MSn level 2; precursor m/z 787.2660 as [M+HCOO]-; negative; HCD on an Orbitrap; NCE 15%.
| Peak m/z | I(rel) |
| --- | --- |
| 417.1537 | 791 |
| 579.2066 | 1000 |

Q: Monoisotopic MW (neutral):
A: 742.2684
Q: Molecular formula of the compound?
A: C34H46O18
Q: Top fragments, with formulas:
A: 579.2066 C28H35O13-, 417.1537 C22H25O8-
Q: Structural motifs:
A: alcohol; methoxy; glycoside; benzene ring
Q: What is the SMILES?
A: OC1C(O)C(CO)OC(Oc2c(OC)cc(C3OCC4C(c5cc(OC)c(OC6OC(CO)C(O)C(O)C6O)c(OC)c5)OCC34)cc2OC)C1O
Q: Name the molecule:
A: Liriodendrin
